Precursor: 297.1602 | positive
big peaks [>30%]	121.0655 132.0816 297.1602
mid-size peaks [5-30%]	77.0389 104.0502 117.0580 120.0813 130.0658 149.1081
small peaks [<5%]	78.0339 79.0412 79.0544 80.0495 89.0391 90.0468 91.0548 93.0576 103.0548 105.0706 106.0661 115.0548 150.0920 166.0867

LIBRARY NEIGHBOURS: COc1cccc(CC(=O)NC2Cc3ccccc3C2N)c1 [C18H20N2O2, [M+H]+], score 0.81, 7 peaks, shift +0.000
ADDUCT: [M+H]+
CANDIDATE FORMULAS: C18H20N2O2 (+1.5 ppm), C15H21FN2O3 (-2.4 ppm), C13H21ClN6 (+4.4 ppm), C11H17FN8O (+6.7 ppm), C12H25ClN2O4 (+8.9 ppm); 25 CHNOPSFCl formulas within 10 ppm
FORMULA: C18H20N2O2
FRAGMENTS: 149.1081 C9H13N2+; 132.0816 C9H10N+; 130.0658 C9H8N+; 121.0655 C8H9O+; 120.0813 C8H10N+; 117.0580 C8H7N+; 104.0502 C7H6N+; 77.0389 C6H5+
GROUPS: amide, methoxy, benzene ring, pyridine
SMILES: COc1ccc(CC(=O)NCC2(c3ccncc3)CC2)cc1
INSTRUMENT: Bruker timsTOF Pro 2
COLLISION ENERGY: stepped 20/40/60 eV
CCS: 166.9
